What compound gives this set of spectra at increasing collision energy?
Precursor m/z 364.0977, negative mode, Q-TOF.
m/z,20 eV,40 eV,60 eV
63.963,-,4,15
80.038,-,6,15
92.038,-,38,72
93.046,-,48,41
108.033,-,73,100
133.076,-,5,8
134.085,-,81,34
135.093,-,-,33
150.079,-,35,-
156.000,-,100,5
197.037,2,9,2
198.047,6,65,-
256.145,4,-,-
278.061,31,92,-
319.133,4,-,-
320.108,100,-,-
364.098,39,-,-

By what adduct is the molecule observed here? [M-H]-. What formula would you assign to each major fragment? 320.108 C15H18N3O3S-; 278.061 C12H12N3O3S-; 198.047 C8H10N2O2S-; 156.000 C5H4N2O2S-; 135.093 C8H11N2-; 134.085 C8H10N2-; 93.046 C5H5N2-; 92.038 C5H4N2-. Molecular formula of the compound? C16H19N3O5S. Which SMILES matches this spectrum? COc1ccc(NS(=O)(=O)c2cn3c(n2)CCCC3C)cc1C(=O)O.
